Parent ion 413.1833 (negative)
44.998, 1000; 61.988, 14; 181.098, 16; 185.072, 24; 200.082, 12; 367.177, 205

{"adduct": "[M+HCOO]-", "neutral_mass": "368.1848", "formula": "C20H24N4O3", "fragments": "367.177 C20H23N4O3-", "neutral_losses": "CH2O2 (formic acid from the adduct) to 367.177", "groups": "amide, benzene ring", "name": "4-{5-[cyclopentyl(acetamido)methyl]-1,2,4-oxadiazol-3-yl}-N-cyclopropylbenzamide", "smiles": "CC(=O)NC(c1nc(-c2ccc(C(=O)NC3CC3)cc2)no1)C1CCCC1", "instrument": "Orbitrap ID-X", "collision_energy": "NCE 15"}
